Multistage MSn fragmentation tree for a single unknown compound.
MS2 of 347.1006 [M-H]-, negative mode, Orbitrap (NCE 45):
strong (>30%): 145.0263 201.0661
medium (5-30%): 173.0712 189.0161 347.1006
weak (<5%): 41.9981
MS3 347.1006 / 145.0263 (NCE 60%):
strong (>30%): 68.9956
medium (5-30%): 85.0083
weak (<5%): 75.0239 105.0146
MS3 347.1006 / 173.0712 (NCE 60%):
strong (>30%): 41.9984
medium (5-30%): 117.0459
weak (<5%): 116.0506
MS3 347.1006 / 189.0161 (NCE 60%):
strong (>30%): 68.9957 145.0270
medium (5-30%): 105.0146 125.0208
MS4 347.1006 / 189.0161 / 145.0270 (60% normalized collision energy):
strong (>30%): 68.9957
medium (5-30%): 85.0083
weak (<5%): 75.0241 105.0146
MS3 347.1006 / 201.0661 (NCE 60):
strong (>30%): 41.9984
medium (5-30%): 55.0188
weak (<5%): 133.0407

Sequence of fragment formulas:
C18H14F3N2O2-, minus C11H10N2O2 gives C7H4F3-
C18H14F3N2O2-, minus C8H5F3O gives C10H9N2O-
C18H14F3N2O2-, minus C7H5F3 gives C11H9N2O2-
Neutral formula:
C18H15F3N2O2
Molecule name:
N-[3-(2-oxopyrrolidin-1-yl)phenyl]-4-(trifluoromethyl)benzamide
Structure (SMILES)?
O=C(Nc1cccc(N2CCCC2=O)c1)c1ccc(C(F)(F)F)cc1
